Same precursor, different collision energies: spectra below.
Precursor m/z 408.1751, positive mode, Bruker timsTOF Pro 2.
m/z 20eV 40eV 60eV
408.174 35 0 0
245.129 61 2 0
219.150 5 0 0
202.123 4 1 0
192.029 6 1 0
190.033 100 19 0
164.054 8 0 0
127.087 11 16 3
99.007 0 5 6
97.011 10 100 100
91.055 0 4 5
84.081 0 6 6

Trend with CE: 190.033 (C10H8NOS+) dominant early, 97.011 (C5H5S+) dominant late.
Precursor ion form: [M+H]+
Fragment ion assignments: 245.129 C14H17N2O2+, 190.033 C10H8NOS+, 127.087 C6H11N2O+, 97.011 C5H5S+
Deduce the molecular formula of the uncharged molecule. C23H25N3O2S
SMILES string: O=C(NC1CCCN(C(=O)Cc2ccccc2)C1)c1cccn1Cc1cccs1
